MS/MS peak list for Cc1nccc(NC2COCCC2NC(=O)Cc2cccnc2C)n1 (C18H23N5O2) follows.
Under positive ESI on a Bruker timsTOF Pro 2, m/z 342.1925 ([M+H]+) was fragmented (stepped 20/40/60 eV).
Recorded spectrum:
m/z	intensità (%)
83.0494	3
93.0451	2
100.0763	2
106.0657	12
110.0718	10
122.0719	6
134.0614	25
136.0871	3
162.1036	5
164.0829	5
168.1144	3
174.1032	3
192.1140	12
209.1404	25
235.1205	6
324.1832	8
342.1931	100
Ion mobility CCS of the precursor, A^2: 182.9
